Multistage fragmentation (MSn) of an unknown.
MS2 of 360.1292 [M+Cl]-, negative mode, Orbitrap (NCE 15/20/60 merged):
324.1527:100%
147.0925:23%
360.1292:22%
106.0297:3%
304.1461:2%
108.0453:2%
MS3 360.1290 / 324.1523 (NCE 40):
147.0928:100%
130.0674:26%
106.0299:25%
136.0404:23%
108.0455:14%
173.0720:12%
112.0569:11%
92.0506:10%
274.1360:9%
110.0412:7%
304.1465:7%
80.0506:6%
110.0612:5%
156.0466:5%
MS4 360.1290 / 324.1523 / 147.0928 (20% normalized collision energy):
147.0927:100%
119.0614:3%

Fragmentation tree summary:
C16H21ClF2N3O2-, minus ClH gives C16H20F2N3O2-, minus C7H9F2NO2 gives C9H11N2-
Question: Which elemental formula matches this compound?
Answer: C16H21F2N3O2
Question: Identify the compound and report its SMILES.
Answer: C1C(CO)C(F)(F)CCN1C(=O)Nc1cnc2c(c1)CCCC2
